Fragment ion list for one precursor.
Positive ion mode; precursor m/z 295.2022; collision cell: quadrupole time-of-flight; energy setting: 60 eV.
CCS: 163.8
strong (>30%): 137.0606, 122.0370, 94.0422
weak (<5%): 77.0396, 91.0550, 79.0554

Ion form [M+H]+; neutral M computed as 295.2022 - 1.0073 = 294.1949.
13 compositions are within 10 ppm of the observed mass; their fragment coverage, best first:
C13H27FN2O4 -1.9 ppm, 100%
C16H26N2O3 +2.0 ppm, 100%
C9H26N8OS -0.4 ppm, 96%
Rather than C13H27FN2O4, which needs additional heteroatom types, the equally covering C16H26N2O3 is selected (+2.0 ppm, RDBE 5).
Diagnostic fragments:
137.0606 C8H9O2+, loss of C8H18N2O
122.0370 C7H6O2+, loss of C9H21N2O
94.0422 C6H6O+, loss of C10H21N2O2
91.0550 C7H7+, loss of C9H20N2O3; benzyl/tropylium
77.0396 C6H5+, loss of C10H22N2O3; phenyl
Our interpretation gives [(4-ethoxy-3-methoxyphenyl)methyl][(4-methylmorpholin-2-yl)methyl]amine (C16H26N2O3): CCOc1ccc(CNCC2CN(C)CCO2)cc1OC
Isomers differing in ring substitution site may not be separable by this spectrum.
